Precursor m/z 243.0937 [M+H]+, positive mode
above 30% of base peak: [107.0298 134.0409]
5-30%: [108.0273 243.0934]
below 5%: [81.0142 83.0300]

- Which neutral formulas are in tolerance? C12H16FO2P (-3.2 ppm), C8H19ClN2O2S (+3.5 ppm), C14H11FN2O (+3.6 ppm), C17H10N2 (+8.4 ppm), C9H11F5N2 (+9.0 ppm); 17 CHNOPSFCl formulas within 10 ppm
- Deduce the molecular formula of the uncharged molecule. C14H11FN2O
- Peak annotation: 134.0409 C8H5FN+, 107.0298 C7H4F+
- Best-matching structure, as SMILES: c1cc(C#N)cc(F)c1Cn1ccc(C)cc1=O
- MS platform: Bruker timsTOF Pro 2
- Energy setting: 20/40/60 eV combined
- Collision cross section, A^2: 156.1
